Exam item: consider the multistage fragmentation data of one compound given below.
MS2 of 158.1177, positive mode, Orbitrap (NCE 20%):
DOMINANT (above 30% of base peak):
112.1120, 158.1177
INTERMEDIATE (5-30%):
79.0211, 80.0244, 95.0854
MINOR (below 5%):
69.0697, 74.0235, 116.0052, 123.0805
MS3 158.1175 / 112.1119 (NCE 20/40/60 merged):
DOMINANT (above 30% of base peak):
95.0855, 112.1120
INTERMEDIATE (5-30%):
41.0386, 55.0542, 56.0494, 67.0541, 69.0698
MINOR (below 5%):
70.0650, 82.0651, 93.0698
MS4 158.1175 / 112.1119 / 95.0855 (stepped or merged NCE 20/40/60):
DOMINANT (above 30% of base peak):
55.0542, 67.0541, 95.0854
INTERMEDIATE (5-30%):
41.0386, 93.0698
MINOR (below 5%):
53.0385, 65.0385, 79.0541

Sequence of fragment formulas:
C8H16NO2+, minus CH2O2 gives C7H14N+, minus H3N gives C7H11+
Identify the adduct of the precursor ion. [M+H]+. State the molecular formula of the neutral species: C8H15NO2. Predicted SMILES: CC1CCC(C(=O)O)NC1C.
